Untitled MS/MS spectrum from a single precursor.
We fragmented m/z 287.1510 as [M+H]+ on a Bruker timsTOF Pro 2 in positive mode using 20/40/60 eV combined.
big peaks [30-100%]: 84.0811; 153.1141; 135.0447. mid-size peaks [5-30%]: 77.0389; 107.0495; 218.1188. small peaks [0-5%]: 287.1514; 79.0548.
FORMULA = C15H18N4O2
SMILES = Cc1ccc(O)c(C(=O)N2CCCC(n3ccnn3)C2)c1
